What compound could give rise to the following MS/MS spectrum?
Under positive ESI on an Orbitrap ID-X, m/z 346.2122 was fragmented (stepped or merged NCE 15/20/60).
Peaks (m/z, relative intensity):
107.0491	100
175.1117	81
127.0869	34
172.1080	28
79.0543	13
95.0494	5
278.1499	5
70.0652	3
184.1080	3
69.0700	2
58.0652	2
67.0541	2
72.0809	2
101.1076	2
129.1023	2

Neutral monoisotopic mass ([M+H]+): 346.2122 - 1.0073 = 345.2049 Da
5 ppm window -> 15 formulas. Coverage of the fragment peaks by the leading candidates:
C19H27N3O3 -0.9 ppm, 100%
C13H28N7O2P +2.1 ppm, 100%
C12H27N9OS -2.9 ppm, 90%
C12H24FN9O2 +3.5 ppm, 100%
C16H28FN3O4 -4.2 ppm, 70%
Tied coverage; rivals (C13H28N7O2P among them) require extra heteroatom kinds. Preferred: C19H27N3O3, -0.9 ppm, RDBE 8.
Peak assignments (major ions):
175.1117 C12H15O+, loss of C7H13N3O2
172.1080 C7H14N3O2+, loss of C12H14O
127.0869 C6H11N2O+, loss of C13H17NO2
107.0491 C7H7O+, loss of C12H21N3O2
79.0543 C6H7+, loss of C13H21N3O3
Likely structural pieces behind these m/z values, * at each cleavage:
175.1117 *Cc1ccccc1OC1CCCC1
172.1080 *NC(=O)N1CC(=O)N(C)C(C)C1
127.0869 *N1CC(=O)N(C)C(C)C1
107.0491 *Cc1ccccc1O*
In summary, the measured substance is N1(C)C(=O)CN(C(=O)NCc2ccccc2OC2CCCC2)CC1C, of composition C19H27N3O3.
